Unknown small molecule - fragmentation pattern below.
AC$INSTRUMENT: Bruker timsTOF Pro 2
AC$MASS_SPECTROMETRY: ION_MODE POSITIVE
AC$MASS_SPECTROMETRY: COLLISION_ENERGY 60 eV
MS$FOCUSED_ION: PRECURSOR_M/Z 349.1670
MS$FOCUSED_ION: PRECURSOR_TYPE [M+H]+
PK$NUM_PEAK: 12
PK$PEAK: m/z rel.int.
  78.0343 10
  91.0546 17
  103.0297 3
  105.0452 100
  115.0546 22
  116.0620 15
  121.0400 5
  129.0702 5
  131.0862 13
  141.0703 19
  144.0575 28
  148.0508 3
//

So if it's [M+H]+, the molecule itself is 349.1670 - 1.0073 = 348.1597 Da.
59 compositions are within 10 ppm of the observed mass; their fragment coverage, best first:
C17H21FN4O3 -0.1 ppm, 100%
C20H20N4O2 +3.2 ppm, 100%
C10H18F2N10O2 +4.3 ppm, 100%
Result: C20H20N4O2 (+3.2 ppm, RDBE 13). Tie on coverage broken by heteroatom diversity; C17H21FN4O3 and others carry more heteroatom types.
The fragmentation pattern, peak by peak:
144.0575 C8H6N3+, loss of C12H15NO2
141.0703 C11H9+, loss of C9H12N4O2
131.0862 C10H11+, loss of C10H10N4O2
129.0702 C10H9+, loss of C10H12N4O2
116.0620 C9H8+, loss of C11H13N4O2
115.0546 C9H7+, loss of C11H14N4O2
91.0546 C7H7+, loss of C13H14N4O2; benzyl/tropylium
78.0343 C5H4N+, loss of C15H17N3O2
Substructures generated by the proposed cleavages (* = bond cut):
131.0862 *C1CC1c1cccc(C)c1
129.0702 *C1CC1c1cccc(C)c1
116.0620 *c1cccc(C2CC2*)c1
115.0546 *c1cccc(C2CC2*)c1
Correct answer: Cc1cccc(C2CC2C(=O)N(C)Cc2nc(-c3cccnc3)no2)c1 with formula C20H20N4O2
